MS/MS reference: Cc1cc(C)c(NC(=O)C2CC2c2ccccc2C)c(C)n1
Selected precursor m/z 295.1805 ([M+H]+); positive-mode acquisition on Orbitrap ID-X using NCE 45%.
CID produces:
- 30-100%: 137.107 [C8H13N2+] / 163.087 [C9H11N2O+]
- 5-30%: 131.085 [C10H11+] / 136.099 [C8H12N2+] / 138.091 / 295.181 [C19H23N2O+]
- 0-5%: 110.096 / 120.081 [C8H10N+] / 135.091 [C8H11N2+] / 141.070 [C11H9+] / 144.057 [C10H8O+] / 159.080 [C11H11O+] / 277.171
